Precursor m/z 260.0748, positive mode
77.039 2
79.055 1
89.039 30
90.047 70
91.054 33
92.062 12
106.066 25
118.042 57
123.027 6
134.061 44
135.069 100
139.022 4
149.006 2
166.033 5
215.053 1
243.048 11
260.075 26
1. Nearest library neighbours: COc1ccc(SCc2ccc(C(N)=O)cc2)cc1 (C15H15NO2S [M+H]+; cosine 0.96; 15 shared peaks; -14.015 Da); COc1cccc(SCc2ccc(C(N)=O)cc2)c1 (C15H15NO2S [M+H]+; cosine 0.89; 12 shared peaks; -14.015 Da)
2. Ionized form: [M+H]+
3. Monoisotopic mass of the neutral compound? 259.0667
4. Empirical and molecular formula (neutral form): C14H13NO2S
5. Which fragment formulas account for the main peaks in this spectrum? 135.069 C8H9NO+; 134.061 C8H8NO+; 118.042 C8H6O+; 106.066 C7H8N+; 92.062 C7H8+; 91.054 C7H7+; 90.047 C7H6+; 89.039 C7H5+
6. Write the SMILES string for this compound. NC(=O)c1ccc(CSc2ccc(O)cc2)cc1
7. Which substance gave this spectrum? 4-{[(4-hydroxyphenyl)sulfanyl]methyl}benzamide
8. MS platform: Bruker timsTOF Pro 2
9. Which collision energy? 20/40/60 eV combined
10. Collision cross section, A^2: 164.4
